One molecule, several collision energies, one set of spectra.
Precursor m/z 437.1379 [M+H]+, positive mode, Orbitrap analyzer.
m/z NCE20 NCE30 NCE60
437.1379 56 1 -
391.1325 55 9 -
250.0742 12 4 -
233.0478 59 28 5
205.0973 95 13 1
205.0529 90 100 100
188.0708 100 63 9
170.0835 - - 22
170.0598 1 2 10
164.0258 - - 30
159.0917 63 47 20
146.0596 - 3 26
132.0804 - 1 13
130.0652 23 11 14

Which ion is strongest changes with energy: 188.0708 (C11H10NO2+) at the low end, 205.0529 (C11H10ClN2+) at the high end.
Give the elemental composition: C23H21ClN4O3. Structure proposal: Cc1[nH]nc(-c2ccc(Cl)cc2)c1CC(=O)NC(Cc1c[nH]c2ccccc12)C(=O)O.
